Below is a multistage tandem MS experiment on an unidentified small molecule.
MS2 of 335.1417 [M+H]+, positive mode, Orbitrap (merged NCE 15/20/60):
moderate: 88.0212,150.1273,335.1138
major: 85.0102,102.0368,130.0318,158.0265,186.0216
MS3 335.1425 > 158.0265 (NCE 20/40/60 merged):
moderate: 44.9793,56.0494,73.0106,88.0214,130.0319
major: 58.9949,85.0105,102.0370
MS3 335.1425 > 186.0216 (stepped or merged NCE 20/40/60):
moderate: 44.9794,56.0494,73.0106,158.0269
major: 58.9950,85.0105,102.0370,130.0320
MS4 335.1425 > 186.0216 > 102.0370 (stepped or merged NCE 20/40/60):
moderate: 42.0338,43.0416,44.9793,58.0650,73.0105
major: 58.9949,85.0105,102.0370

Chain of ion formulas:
C17H23N2O3S+ -(C11H15NO)-> C6H8NO2S+
C17H23N2O3S+ -(C10H15N)-> C7H8NO3S+ -(C3O3)-> C4H8NS+
FORMULA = C17H22N2O3S
SMILES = CCCCc1ccc(NC(=O)CN2C(=O)CSC(C)C2=O)cc1
